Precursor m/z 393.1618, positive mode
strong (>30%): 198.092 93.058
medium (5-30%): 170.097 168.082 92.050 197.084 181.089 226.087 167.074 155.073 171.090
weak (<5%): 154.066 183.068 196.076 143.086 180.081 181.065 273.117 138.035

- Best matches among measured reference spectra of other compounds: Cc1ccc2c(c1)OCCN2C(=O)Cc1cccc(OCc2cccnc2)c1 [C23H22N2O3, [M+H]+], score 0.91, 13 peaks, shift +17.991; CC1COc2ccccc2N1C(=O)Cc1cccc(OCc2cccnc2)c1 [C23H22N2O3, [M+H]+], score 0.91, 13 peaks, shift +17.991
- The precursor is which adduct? [M+H]+
- Possible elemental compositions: C23H21FN2O3 (+2.3 ppm), C21H18F2N6 (-4.0 ppm), C13H25N6O6P (-7.1 ppm); 129 CHNOPSFCl formulas within 10 ppm
- Assigned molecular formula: C23H21FN2O3
- Annotate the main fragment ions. 226.087 C14H12NO2+, 198.092 C13H12NO+, 197.084 C13H11NO+, 181.089 C13H11N+, 170.097 C12H12N+, 168.082 C9H11FNO+, 93.058 C6H7N+, 92.050 C6H6N+
- Which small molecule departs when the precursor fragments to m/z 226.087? C9H10FNO
- Annotated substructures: amide, benzene ring, pyridine, aryl fluoride
- SMILES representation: CC1CN(C(=O)Cc2cccc(OCc3cccnc3)c2)c2ccc(F)cc2O1
- MS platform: Bruker timsTOF Pro 2
- CE: 40 eV
- CCS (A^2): 182.4
